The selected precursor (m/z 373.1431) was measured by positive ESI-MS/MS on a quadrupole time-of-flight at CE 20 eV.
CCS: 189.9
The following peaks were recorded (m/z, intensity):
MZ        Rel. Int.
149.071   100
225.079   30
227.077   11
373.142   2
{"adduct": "[M+H]+", "neutral_mass": "372.1353", "formula": "C19H21ClN4O2", "fragments": "225.079 C11H14ClN2O+; 149.071 C8H9N2O+", "smiles": "Cc1ccc(NC(=O)NC2CCCN(c3ccccc3Cl)C2=O)c(C)n1"}
